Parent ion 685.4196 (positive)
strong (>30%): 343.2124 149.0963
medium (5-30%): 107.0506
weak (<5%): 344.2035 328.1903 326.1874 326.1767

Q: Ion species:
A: [2M+H]+
Q: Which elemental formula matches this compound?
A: C19H26N4O2
Q: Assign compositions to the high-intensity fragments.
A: 343.2124 C19H27N4O2+, 326.1874 C19H24N3O2+, 149.0963 C10H13O+, 107.0506 C7H7O+
Q: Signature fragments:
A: 107.0506 = hydroxybenzyl
Q: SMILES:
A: CC(C)Oc1ccc(CNC2CCC(=O)NC2c2cnn(C)c2)cc1
Q: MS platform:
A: Bruker timsTOF Pro 2
Q: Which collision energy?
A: 20 eV
Q: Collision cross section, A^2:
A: 269.4
